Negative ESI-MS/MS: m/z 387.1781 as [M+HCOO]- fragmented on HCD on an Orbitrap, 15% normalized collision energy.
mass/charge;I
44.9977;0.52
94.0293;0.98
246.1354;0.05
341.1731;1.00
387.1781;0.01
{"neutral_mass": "342.1804", "candidate_formulas": "C17H22N6O2 (-1.5 ppm), C14H28F2N2O3S (+3.0 ppm), C19H31ClOS (+4.3 ppm); 25 CHNOPSFCl formulas within 5 ppm", "formula": "C17H22N6O2", "smiles": "C1CC(NC(=O)N2CCC(Oc3ccncc3)C2)Cn2nc(C)nc21"}
